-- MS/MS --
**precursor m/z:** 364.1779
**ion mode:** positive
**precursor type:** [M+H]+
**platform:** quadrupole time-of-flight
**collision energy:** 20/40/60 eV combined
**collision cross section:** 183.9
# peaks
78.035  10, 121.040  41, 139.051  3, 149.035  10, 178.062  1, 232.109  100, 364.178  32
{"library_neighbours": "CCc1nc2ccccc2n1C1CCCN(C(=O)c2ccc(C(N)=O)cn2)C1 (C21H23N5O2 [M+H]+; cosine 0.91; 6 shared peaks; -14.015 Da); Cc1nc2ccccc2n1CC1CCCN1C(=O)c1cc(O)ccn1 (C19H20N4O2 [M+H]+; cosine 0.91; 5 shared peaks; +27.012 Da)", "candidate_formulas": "C16H30Cl2F3N (-0.3 ppm), C14H26ClF4N3O (+1.6 ppm), C20H21N5O2 (+3.0 ppm), C15H27FN3O4P (-4.7 ppm), C13H26FN7S2 (+8.6 ppm); 54 CHNOPSFCl formulas within 10 ppm", "formula": "C20H21N5O2", "precursor_ion": "C20H22N5O2+", "smiles": "Cc1nc2ccccc2n1CC1CCCN1C(=O)c1ccc(C(N)=O)cn1"}
